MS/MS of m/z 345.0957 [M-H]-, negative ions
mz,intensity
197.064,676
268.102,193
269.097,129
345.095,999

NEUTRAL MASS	346.1021
CANDIDATE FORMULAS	C14H22N2O4S2 (+2.5 ppm), C14H25ClF2OS2 (+7.6 ppm), C11H24ClFN4OS2 (-9.9 ppm); 95 CHNOPSFCl formulas within 10 ppm
FORMULA	C14H22N2O4S2
PRECURSOR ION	C14H21N2O4S2-
FRAGMENTS	197.064 C10H13O2S-
GROUPS	sulfonamide; benzene ring
NAME	2-(4-tert-butylbenzenesulfonamido)-N-[dimethyl(oxo)-lambda6-sulfanylidene]acetamide
SMILES	O=S(=O)(NCC(=O)N=S(C)(C)=O)c1ccc(C(C)(C)C)cc1
INSTRUMENT	Bruker timsTOF Pro 2
COLLISION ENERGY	20 eV
CCS	186.5
